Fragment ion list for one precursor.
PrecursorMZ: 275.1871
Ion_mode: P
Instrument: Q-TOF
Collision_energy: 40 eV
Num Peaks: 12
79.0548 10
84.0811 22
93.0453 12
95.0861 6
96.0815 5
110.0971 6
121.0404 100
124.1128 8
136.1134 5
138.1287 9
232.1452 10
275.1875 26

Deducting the [M+H]+ adduct from the precursor gives 275.1871 - 1.0073 = 274.1798 Da.
Candidates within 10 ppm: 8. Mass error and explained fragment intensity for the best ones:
C15H22N4O +1.7 ppm, 100%
C12H23FN4O2 -2.5 ppm, 38%
C13H27N2O2P -4.3 ppm, 38%
C14H27ClN2O -5.0 ppm, 30%
C8H19FN10 +7.3 ppm, 41%
Discriminating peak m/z 121.0404: C15H22N4O explains as C6H5N2O+; C8H19FN10 has no candidate.
In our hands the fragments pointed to C15H22N4O: +1.7 ppm, RDBE 7.
Annotated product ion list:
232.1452 C13H18N3O+, loss of C2H5N
121.0404 C6H5N2O+, loss of C9H18N2
93.0453 C5H5N2+, loss of C10H18N2O
84.0811 C5H10N+, loss of C10H13N3O
79.0548 C6H7+, loss of C9H16N4O
Assign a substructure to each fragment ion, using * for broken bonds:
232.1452 *CCC(*)C1CCCN1C(=O)c1cncnc1C
121.0404 *C(=O)c1cncnc1C
93.0453 *c1cncnc1C
84.0811 *C1CCCN1C
The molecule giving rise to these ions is Cc1ncncc1C(=O)N1CCCC1C1CCCN1C (C15H22N4O).
Note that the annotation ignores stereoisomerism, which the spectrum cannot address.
